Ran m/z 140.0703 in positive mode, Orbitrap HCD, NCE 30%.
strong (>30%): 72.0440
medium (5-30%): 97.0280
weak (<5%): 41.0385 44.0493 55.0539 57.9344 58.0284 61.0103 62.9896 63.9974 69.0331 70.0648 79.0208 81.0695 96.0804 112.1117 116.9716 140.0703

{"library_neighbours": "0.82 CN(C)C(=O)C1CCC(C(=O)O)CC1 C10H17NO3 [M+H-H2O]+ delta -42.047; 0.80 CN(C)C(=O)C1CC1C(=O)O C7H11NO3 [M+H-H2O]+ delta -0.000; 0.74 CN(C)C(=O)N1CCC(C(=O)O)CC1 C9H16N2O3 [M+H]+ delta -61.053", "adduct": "[M+H-H2O]+", "neutral_mass": "157.0739", "candidate_formulas": "C7H11NO3 (-1.9 ppm)", "formula": "C7H11NO3", "fragments": "97.0280 C5H5O2+, 96.0804 C6H10N+, 72.0440 C3H6NO+, 55.0539 C4H7+, 44.0493 C2H6N+"}
